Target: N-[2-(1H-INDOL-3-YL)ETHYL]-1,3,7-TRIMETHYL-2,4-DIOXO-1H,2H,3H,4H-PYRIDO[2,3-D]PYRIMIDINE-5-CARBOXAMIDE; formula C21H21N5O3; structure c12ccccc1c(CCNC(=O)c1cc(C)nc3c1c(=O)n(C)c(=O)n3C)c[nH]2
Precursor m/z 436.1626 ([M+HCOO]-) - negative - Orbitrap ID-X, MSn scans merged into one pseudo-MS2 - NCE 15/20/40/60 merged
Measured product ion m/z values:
mass/charge:
41.9984 44.9977 89.0145 147.0564 160.0152 175.0387 189.0544 190.0620 204.0776 333.1353 390.1567
Intensity:
14 8 3 10 3 4 3 100 12 31 44
ann:
[CNO-] - - - - - [C9H7N3O2-] [C9H8N3O2-] [C10H10N3O2-] - [C21H20N5O3-]
